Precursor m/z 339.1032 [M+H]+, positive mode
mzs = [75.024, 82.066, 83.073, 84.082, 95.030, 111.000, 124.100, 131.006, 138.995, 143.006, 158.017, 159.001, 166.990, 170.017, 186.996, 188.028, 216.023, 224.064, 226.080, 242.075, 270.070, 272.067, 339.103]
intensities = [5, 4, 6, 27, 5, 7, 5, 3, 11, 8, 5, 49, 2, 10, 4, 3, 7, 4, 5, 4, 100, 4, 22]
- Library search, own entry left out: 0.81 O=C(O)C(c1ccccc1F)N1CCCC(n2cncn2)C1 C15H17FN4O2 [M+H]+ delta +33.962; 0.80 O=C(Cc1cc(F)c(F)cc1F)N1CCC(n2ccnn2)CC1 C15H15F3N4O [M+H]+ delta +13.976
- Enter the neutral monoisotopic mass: 338.0946
- Possible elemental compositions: C15H18F4O2S (-1.3 ppm), C15H16ClFN4O2 (+4.0 ppm), C18H15ClN4O (+7.3 ppm); 93 CHNOPSFCl formulas within 10 ppm
- Composition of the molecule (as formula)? C15H16ClFN4O2
- Elemental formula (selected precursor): C15H17ClFN4O2+
- Peaks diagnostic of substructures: 84.082 = tetrahydropyridinium (piperidine type)
- SMILES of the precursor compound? O=C(O)C(c1c(F)cccc1Cl)N1CCCC(n2ccnn2)C1
- Instrument: Bruker timsTOF Pro 2
- Energy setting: stepped 20/40/60 eV
- CCS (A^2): 168.8
